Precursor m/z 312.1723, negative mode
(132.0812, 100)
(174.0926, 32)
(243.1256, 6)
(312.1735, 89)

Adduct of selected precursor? [M-H]-. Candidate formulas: C18H23N3O2 (+1.8 ppm), C15H27ClF3N (+3.7 ppm), C10H27N5O4S (+3.8 ppm), C13H24ClN7 (+4.5 ppm); 26 CHNOPSFCl formulas within 10 ppm. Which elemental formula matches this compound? C18H23N3O2. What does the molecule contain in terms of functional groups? amide; benzene ring. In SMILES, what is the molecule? CCCc1noc(CCCC(=O)Nc2ccc3c(c2)CCC3)n1. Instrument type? Bruker timsTOF Pro 2. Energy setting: 20 eV. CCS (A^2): 192.2.
